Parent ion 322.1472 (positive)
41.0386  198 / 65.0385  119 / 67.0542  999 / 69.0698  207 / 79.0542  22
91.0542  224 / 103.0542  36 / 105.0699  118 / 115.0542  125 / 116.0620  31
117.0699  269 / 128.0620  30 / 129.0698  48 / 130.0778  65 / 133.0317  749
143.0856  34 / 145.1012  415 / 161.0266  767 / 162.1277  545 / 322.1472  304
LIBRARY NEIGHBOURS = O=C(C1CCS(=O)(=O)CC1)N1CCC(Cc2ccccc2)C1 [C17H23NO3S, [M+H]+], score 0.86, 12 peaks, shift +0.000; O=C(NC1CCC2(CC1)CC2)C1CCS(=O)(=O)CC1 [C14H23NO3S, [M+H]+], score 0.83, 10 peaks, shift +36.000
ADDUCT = [M+H]+
NEUTRAL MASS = 321.1399
CANDIDATE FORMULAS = C11H22F3NO6 (0.0 ppm), C17H23NO3S (+0.2 ppm), C12H24ClN5OS (+2.8 ppm), C18H16FN5 (+3.0 ppm), C10H17F6N5 (+3.5 ppm); 16 CHNOPSFCl formulas within 5 ppm
FORMULA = C17H23NO3S
FRAGMENTS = 161.0266 C6H9O3S+; 133.0317 C5H9O2S+; 67.0542 C5H7+
SMILES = C1(C(=O)N2CCc3ccccc3C2(C)C)CCS(=O)(=O)CC1
INSTRUMENT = Orbitrap ID-X, MSn scans merged into one pseudo-MS2
COLLISION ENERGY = stepped or merged NCE 20/30/40/60
